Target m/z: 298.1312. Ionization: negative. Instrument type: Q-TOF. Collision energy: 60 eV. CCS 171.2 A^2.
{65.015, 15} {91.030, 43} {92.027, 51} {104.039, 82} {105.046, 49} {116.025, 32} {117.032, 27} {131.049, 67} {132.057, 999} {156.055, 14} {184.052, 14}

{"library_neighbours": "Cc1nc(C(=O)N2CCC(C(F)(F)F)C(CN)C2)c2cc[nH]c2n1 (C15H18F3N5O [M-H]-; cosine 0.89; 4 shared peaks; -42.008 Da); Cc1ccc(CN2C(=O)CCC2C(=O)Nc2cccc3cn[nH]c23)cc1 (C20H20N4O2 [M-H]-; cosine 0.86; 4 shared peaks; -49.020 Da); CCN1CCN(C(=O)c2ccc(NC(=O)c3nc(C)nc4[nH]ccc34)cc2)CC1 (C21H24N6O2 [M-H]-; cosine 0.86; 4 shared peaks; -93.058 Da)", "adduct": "[M-H]-", "candidate_formulas": "C15H17N5O2 (+0.8 ppm), C12H26FNO2S2 (-1.4 ppm), C12H18FN5O3 (-3.0 ppm); 25 CHNOPSFCl formulas within 10 ppm", "formula": "C15H17N5O2", "smiles": "Cc1cc(NCC2CCOC2c2nc(C)no2)c(C#N)cn1"}
